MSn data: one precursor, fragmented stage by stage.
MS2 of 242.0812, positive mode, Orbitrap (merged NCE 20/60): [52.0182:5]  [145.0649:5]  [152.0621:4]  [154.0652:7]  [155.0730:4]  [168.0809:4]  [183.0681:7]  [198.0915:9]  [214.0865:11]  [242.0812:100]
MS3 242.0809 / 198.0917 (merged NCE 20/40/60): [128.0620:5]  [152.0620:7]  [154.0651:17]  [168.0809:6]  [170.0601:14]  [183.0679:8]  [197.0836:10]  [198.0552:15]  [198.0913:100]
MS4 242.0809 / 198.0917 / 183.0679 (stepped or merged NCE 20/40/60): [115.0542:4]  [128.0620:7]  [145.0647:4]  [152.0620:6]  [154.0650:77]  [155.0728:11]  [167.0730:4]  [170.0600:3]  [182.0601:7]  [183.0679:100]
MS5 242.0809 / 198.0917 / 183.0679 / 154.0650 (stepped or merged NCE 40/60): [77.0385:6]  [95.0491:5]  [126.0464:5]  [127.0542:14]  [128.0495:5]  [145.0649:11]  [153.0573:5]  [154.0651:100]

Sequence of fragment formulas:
C14H12NO3+, minus CO2 gives C13H12NO+, minus CH3 gives C12H9NO+, minus CHO gives C11H8N+
1. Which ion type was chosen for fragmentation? [M+H]+
2. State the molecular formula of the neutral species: C14H11NO3
3. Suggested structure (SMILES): c1c(-c2cncc(C(=O)O)c2)ccc2c1CCO2
4. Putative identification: 5-(2,3-dihydro-1-benzofuran-5-yl)pyridine-3-carboxylic acid
